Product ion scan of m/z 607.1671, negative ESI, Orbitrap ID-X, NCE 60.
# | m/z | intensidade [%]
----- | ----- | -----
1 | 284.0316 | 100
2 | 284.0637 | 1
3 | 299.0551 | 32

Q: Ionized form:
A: [M-H]-
Q: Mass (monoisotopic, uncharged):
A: 608.1741
Q: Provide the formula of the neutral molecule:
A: C28H32O15
Q: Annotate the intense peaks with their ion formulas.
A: 299.0551 C16H11O6-, 284.0316 C15H8O6-
Q: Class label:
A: Phenylpropanoids and polyketides / Flavonoids
Q: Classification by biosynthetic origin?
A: Shikimates and Phenylpropanoids; Flavonoids; Flavones
Q: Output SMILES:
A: COc1ccc(-c2cc(=O)c3c(O)cc(OC4OC(CO)C(O)C(O)C4OC4OC(C)C(O)C(O)C4O)cc3o2)cc1O
Q: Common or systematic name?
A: Neodiosmin
